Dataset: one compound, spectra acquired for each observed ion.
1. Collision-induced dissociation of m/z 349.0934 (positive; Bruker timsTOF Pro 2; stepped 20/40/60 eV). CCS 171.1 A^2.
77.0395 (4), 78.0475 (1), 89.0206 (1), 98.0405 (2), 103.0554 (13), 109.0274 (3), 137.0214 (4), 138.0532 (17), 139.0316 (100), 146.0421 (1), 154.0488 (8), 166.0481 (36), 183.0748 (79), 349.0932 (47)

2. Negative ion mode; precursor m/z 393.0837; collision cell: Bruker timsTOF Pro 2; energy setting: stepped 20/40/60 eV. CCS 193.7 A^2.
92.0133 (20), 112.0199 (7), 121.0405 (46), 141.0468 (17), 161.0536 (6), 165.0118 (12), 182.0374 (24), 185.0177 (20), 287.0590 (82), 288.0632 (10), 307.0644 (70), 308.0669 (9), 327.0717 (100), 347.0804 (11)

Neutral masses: 348.0861 from 349.0934 as [M+H]+; 348.0855 from 393.0837 as [M+HCOO]-.
1. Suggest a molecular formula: C15H16ClF3N2O2
2. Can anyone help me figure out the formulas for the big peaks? from the [M+HCOO]- precursor, 327.0717 C15H14ClF2N2O2-, 307.0644 C15H13ClFN2O2-, 287.0590 C15H12ClN2O2-, 182.0374 C9H9ClNO-, 121.0405 C6H5N2O-
3. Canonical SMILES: Cc1cccc(CC(=O)N2CC(C(N)=O)C(C(F)(F)F)C2)c1Cl
